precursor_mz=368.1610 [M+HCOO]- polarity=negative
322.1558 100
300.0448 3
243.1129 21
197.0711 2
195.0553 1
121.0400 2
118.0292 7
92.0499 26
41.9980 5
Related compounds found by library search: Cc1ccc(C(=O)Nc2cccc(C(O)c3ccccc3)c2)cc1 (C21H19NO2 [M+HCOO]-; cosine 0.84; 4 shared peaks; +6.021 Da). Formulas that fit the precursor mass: C19H21N3O2 (-1.8 ppm), C14H21F4N3O (+2.2 ppm), C12H21N9S (-3.9 ppm); 15 CHNOPSFCl formulas within 5 ppm. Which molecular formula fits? C19H21N3O2. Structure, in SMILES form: O=C(Nc1cccc(C(=O)NC2CCCCC2)c1)c1cccnc1. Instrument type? Orbitrap ID-X. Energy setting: merged NCE 15/20/60.
